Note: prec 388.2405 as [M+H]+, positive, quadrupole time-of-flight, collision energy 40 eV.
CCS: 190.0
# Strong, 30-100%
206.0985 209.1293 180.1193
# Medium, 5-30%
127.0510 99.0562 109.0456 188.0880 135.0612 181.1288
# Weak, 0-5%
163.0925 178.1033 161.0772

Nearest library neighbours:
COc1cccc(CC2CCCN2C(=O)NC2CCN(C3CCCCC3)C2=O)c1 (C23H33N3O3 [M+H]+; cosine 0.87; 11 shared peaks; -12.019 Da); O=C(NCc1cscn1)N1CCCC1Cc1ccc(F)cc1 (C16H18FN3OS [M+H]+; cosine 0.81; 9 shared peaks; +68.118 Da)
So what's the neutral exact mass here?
387.2322
Top-ranked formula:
C22H30FN3O2
Which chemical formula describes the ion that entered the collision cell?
C22H31FN3O2+
Molecular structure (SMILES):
O=C(NC1CCN(C2CCCCC2)C1=O)N1CCCC1Cc1ccc(F)cc1
